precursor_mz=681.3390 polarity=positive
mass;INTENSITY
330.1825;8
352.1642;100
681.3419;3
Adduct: [2M+Na]+
Neutral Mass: 329.1739
Formula: C18H23N3O3
Fragments: 352.1642 C18H23N3NaO3+
Rdbe: 9
Instrument: Bruker timsTOF Pro 2
Collision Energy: 20 eV
Ccs: 254.4
